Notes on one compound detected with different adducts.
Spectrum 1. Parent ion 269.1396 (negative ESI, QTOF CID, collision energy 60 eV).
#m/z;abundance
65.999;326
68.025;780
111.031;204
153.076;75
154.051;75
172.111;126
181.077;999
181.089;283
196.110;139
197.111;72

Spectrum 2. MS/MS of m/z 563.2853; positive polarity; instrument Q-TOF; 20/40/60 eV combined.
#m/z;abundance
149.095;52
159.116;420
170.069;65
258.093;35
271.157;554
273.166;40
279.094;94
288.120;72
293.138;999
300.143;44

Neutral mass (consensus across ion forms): 270.1469 from 269.1396 as [M-H]-; 270.1480 from 563.2853 as [2M+Na]+
- What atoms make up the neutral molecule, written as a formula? C15H18N4O
- Determine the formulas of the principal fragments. from the [2M+Na]+ precursor, 293.138 C15H18N4NaO+; 159.116 C12H15+
- Compound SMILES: c12ccccc1C(C)(C)CCC2NC(=O)c1c[nH]nn1
- What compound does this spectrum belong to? N-(4,4-dimethyl-1,2,3,4-tetrahydronaphthalen-1-yl)-1H-1,2,3-triazole-4-carboxamide
